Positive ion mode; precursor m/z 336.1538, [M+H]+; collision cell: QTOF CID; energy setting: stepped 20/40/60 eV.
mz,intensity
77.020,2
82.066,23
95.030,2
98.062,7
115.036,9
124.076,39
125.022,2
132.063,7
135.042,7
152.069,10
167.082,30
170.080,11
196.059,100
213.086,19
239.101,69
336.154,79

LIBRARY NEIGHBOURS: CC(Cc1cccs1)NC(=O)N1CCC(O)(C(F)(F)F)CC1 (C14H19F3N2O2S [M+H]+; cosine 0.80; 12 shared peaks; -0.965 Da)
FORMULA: C14H20F3N3O3
FRAGMENTS: 239.101 C9H14F3N2O2+; 213.086 C7H12F3N2O2+; 196.059 C7H9F3NO2+; 170.080 C6H11F3NO+; 152.069 C6H9F3N+; 135.042 C6H6F3+; 115.036 C3H6F3O+; 82.066 C5H8N+
SMILES: Cc1noc(C)c1C(C)NC(=O)N1CCC(O)(C(F)(F)F)CC1
